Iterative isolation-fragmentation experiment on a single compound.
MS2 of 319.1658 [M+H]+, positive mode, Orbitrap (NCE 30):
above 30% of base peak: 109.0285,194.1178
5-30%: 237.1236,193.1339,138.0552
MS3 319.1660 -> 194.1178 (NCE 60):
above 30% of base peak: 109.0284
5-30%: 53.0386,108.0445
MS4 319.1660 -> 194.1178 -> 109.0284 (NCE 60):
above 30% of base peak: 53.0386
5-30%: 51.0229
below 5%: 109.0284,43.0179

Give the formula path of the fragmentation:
C17H23N2O4+ -(C6H7NO2)-> C11H16NO2+ -(C5H11N)-> C6H5O2+
Formula	C17H22N2O4
Smiles	Cc1ccc(C(=O)NCC(C)(C)CNC(=O)c2ccc(C)o2)o1
